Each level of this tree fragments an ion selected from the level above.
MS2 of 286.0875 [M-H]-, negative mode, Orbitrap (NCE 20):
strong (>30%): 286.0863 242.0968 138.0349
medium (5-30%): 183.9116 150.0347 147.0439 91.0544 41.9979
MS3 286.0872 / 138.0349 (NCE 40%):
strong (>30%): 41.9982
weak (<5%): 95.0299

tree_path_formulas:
C16H13FNO3-, minus C6H9FO3 gives C10H4N-
What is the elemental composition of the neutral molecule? C16H14FNO3
Report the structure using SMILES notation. O=C(NC(Cc1ccccc1)C(=O)O)c1ccc(F)cc1
